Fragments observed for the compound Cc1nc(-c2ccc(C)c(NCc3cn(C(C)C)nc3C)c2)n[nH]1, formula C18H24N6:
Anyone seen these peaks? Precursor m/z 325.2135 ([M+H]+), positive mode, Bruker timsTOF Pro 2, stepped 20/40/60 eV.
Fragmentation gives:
83.0611 | 3 "C4H7N2+"; 95.0613 | 50 "C5H7N2+"
106.0654 | 2 "C7H8N+"; 125.1083 | 13 "C7H13N2+"
131.0605 | 2; 133.0767 | 3 "C8H9N2+"
137.1082 | 29 "C8H13N2+"; 148.0878 | 2
160.0876 | 2 "C9H10N3+"; 174.0931 | 5
187.0984 | 5 "C10H11N4+"; 188.1064 | 10 "C10H12N4+"
189.1143 | 40 "C10H13N4+"; 201.1145 | 48 "C11H13N4+"
283.1677 | 14 "C15H19N6+"; 325.2142 | 100 "C18H25N6+"
Collision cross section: 174.9
